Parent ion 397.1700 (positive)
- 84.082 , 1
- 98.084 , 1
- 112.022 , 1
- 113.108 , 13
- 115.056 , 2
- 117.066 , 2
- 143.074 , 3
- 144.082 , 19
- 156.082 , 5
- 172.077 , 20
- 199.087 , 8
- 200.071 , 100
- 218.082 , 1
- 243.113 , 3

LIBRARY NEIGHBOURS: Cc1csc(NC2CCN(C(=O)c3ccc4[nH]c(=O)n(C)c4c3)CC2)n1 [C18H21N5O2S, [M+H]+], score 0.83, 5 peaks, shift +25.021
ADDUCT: [M+H]+
NEUTRAL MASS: 396.1620
FORMULA: C21H24N4O2S
SMILES: Cc1cc(C)c2ncc(C(=O)N3CCN(C(C)c4nccs4)CC3)c(O)c2c1
NAME: 6,8-dimethyl-3-{4-[1-(1,3-thiazol-2-yl)ethyl]piperazine-1-carbonyl}quinolin-4-ol
INSTRUMENT: Bruker timsTOF Pro 2
COLLISION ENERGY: 60 eV
CCS: 194.9
